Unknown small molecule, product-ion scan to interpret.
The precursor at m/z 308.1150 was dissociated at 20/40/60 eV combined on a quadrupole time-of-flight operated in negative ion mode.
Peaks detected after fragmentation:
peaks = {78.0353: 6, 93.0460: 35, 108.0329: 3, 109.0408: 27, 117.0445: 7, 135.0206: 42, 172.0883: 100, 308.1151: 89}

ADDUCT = [M-H]-
NEUTRAL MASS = 309.1226
PRECURSOR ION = C16H14N5O2-
FRAGMENTS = 172.0883 C10H10N3-; 135.0206 C6H3N2O2-; 93.0460 C5H5N2-
FORMULA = C16H15N5O2
RDBE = 12
GROUPS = amide; phenol; pyridine; pyrazole
SMILES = CCc1c(C(=O)Nc2cccnc2O)cnn1-c1ccccn1
NAME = 5-ethyl-N-(2-hydroxypyridin-3-yl)-1-(pyridin-2-yl)-1H-pyrazole-4-carboxamide
